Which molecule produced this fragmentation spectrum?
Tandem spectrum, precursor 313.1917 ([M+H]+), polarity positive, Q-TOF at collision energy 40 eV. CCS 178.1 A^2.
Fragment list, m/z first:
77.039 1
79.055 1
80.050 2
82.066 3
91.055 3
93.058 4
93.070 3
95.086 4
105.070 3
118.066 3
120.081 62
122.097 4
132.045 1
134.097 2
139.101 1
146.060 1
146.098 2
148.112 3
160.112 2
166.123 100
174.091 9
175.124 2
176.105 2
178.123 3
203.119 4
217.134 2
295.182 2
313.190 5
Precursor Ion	C19H25N2O2+
Fragments	174.091 C11H12NO+, 166.123 C10H16NO+, 120.081 C8H10N+
Formula	C19H24N2O2
Rdbe	9
Name	1-(4-methylphenyl)-3-{10-oxa-4-azatricyclo[5.2.1.0,2,6]decan-4-yl}pyrrolidin-2-one
Smiles	Cc1ccc(N2CCC(N3CC4C5CCC(O5)C4C3)C2=O)cc1
